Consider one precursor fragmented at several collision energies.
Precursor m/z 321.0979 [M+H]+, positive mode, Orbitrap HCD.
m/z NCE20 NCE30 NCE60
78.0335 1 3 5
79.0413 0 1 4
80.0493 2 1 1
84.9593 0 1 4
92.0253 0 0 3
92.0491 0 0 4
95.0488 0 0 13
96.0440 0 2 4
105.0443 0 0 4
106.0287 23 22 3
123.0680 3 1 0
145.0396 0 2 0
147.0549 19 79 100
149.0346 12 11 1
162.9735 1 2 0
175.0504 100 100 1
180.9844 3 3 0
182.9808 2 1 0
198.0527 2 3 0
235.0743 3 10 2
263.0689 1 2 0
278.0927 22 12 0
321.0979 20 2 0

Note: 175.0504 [C9H7N2O2+] is the top peak at low CE, replaced by 147.0549 [C8H7N2O+] once the energy is high.
1. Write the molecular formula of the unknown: C17H12N4O3
2. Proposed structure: COc1ccc(-c2noc(-c3cc(-c4cccnc4)on3)n2)cc1
